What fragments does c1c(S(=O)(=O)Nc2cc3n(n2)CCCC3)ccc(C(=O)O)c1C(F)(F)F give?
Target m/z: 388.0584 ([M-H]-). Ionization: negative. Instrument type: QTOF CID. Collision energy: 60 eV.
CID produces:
large (30-100%) at m/z 144.019	145.026.
medium (5-30%) at m/z 136.087	207.982.
small (0-5%) at m/z 161.021	208.988.
